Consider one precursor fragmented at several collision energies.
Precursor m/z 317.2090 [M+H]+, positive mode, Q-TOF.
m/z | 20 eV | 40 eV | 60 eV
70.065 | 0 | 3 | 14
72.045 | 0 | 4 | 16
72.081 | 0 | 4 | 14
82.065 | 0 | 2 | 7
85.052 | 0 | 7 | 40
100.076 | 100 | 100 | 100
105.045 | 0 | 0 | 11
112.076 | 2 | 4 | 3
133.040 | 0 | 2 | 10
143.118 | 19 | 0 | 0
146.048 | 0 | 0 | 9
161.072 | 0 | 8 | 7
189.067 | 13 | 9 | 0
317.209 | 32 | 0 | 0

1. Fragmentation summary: 143.118 C7H15N2O+; 100.076 C5H10NO+; 85.052 C2H5N4+; 72.081 C4H10N+; 72.045 C3H6NO+; 70.065 C4H8N+
2. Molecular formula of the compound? C16H24N6O
3. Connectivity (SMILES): Cc1cccc(C)c1-n1nnnc1CNCC1CN(C)CCO1
